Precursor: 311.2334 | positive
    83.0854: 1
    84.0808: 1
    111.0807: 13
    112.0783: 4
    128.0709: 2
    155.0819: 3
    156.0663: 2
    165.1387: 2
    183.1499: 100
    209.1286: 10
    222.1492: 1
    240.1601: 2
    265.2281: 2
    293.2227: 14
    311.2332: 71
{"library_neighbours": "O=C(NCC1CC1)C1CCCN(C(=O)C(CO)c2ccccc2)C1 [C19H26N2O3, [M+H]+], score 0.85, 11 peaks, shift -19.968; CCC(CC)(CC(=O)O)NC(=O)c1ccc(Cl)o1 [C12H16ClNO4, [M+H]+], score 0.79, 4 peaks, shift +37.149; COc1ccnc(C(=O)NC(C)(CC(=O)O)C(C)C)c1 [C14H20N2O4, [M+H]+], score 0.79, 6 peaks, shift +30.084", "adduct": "[M+H]+", "formula": "C17H30N2O3", "fragments": "293.2227 C17H29N2O2+, 209.1286 C11H17N2O2+, 183.1499 C10H19N2O+, 111.0807 C7H11O+", "rdbe": "4", "smiles": "CCC(C)(C)C(O)C(=O)N1CCCC(C(=O)NCC2CC2)C1", "instrument": "Bruker timsTOF Pro 2", "collision_energy": "20 eV", "ccs": "177.5"}
